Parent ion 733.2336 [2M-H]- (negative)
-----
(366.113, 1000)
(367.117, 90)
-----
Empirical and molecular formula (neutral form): C16H21N3O5S. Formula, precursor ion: C32H41N6O10S2-. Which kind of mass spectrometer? Bruker timsTOF Pro 2. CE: 20 eV. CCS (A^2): 254.3.
